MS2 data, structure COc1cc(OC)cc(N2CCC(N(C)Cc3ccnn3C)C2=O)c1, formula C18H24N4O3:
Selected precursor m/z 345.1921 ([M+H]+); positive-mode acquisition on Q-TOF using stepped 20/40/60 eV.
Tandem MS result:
strong (>30%): 95.0607 [C5H7N2+] 260.1399 345.1927 [C18H25N4O3+]
medium (5-30%): 178.0866 [C10H12NO2+] 263.1392 [C14H19N2O3+]
weak (<5%): 121.0651 [C8H9O+] 136.0525 147.0677 163.0629 249.1237 [C13H17N2O3+]
